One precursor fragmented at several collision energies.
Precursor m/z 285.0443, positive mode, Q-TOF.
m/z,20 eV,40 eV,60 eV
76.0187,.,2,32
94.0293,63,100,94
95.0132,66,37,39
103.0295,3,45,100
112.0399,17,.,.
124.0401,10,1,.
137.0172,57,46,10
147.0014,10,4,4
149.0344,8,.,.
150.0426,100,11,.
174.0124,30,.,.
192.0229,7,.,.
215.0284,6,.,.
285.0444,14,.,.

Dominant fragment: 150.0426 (C7H6N2O2+) at low energy, 103.0295 (C6H3N2+) at high energy.
Adduct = [M+H]+
Fragments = 174.0124 C8H4N3S+; 150.0426 C7H6N2O2+; 137.0172 C6H5N2S+; 103.0295 C6H3N2+; 76.0187 C5H2N+
Formula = C13H8N4O2S
Smiles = n1oc(-c2ccco2)nc1CSc1ccc(C#N)cn1
